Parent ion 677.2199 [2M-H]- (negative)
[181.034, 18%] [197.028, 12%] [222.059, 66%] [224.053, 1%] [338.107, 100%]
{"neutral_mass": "339.1140", "formula": "C16H21NO5S", "fragments": "338.107 C16H20NO5S-; 222.059 C11H12NO2S-; 181.034 C9H9O2S-", "rdbe": "7", "groups": "carboxylic acid, sulfonamide, benzene ring, morpholine", "smiles": "CC1(C)CN(S(=O)(=O)c2ccc(C3CC3)cc2)C(C(=O)O)CO1", "name": "4-(4-cyclopropylbenzenesulfonyl)-6,6-dimethylmorpholine-3-carboxylic acid", "instrument": "Bruker timsTOF Pro 2", "collision_energy": "stepped 20/40/60 eV", "ccs": "245.4"}
